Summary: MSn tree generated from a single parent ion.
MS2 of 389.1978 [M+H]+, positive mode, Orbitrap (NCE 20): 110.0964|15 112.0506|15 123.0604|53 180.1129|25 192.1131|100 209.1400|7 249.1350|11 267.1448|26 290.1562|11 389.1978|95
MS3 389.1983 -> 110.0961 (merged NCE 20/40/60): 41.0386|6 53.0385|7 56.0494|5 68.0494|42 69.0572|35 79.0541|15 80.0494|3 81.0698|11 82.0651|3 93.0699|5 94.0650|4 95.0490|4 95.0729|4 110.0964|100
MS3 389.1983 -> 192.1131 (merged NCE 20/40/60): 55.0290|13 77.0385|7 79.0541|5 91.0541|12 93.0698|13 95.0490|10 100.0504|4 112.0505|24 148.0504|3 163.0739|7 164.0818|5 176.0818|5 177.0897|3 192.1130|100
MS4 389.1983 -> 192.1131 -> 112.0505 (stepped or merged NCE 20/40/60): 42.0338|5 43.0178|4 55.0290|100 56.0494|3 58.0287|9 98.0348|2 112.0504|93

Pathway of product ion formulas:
C20H26FN4O3+ -(C13H14FN3O3)-> C7H12N+
C20H26FN4O3+ -(C10H12FNO2)-> C10H14N3O+ -(C6H8)-> C4H6N3O+
Q: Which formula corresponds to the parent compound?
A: C20H25FN4O3
Q: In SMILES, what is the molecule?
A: Cn1c(C2C(C3CC3)CCN2C(=O)COCCc2cccc(F)c2)n[nH]c1=O
